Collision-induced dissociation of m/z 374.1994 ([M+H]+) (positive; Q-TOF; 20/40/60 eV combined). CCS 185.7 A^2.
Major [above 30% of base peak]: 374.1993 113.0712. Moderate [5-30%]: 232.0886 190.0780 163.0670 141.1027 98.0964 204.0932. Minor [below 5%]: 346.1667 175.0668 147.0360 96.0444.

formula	C19H24FN5O2
rdbe	10
groups	amide; tertiary amine; aniline nitrogen; nitrile; benzene ring; piperazine; pyrrolidine
smiles	CN(C)C1CCN(C(=O)C(=O)N2CCN(c3ccc(F)cc3C#N)CC2)C1
